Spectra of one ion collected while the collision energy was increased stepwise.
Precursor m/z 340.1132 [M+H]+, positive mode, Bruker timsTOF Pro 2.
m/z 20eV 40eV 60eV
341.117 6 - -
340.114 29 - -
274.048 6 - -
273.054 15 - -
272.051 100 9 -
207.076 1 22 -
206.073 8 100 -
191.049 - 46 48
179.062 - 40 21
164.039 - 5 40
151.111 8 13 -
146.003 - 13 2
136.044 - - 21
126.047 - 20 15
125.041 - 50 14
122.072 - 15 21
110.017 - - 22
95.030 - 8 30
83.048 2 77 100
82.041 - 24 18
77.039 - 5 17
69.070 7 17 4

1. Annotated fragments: 272.051 C10H11FN3O3S+; 125.041 C7H6FO+; 122.072 C6H8N3+; 95.030 C6H4F+; 77.039 C6H5+; 69.070 C5H9+
2. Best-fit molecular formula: C15H18FN3O3S
3. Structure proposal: COc1cc(S(=O)(=O)Nc2ccnn2C(C)C2CC2)ccc1F
